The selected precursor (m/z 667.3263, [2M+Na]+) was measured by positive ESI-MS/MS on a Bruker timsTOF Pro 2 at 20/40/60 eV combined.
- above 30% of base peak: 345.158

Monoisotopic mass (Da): 322.1681
Empirical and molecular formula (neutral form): C20H22N2O2
